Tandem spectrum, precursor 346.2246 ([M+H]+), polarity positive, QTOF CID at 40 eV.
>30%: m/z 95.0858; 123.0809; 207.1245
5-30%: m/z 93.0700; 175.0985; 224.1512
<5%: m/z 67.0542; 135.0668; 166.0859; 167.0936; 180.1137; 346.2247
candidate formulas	C18H27N5O2 (+2.5 ppm), C13H28ClN9 (+4.9 ppm), C13H27F4N5O (+6.2 ppm); 18 CHNOPSFCl formulas within 10 ppm
formula	C18H27N5O2
precursor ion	C18H28N5O2+
name	N-{[(2R,4R)-1-(6-aminopyrimidin-4-yl)-4-methoxypyrrolidin-2-yl]methyl}-2-cyclopentylidenepropanamide
smiles	COC1CC(CNC(=O)C(C)=C2CCCC2)N(c2cc(N)ncn2)C1
